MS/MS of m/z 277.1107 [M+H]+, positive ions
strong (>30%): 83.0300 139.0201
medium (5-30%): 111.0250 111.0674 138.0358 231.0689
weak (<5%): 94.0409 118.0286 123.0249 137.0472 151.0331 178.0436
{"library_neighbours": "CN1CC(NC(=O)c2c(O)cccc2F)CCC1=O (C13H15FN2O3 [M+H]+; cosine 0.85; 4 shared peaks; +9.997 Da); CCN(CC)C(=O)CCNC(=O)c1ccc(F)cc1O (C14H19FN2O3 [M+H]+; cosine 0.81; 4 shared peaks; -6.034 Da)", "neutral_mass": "276.1023", "formula": "C13H13FN4O2", "precursor_ion": "C13H14FN4O2+", "fragments": "231.0689 C11H8FN4O+; 139.0201 C7H4FO2+; 138.0358 C7H5FNO+; 111.0250 C6H4FO+; 83.0300 C5H4F+", "smiles": "O=C(Nc1n[nH]c(C2CCC2)n1)c1ccc(O)cc1F", "instrument": "Bruker timsTOF Pro 2", "collision_energy": "60 eV"}
